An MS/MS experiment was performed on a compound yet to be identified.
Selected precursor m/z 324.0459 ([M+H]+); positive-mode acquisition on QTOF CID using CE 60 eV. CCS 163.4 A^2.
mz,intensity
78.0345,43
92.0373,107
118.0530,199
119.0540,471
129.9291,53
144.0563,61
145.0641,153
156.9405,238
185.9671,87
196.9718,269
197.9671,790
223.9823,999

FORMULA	C12H14BrN5O
SMILES	COC1CC(c2ncc[nH]2)N(c2ncc(Br)cn2)C1
NAME	5-bromo-2-[(4R)-2-(1H-imidazol-2-yl)-4-methoxypyrrolidin-1-yl]pyrimidine
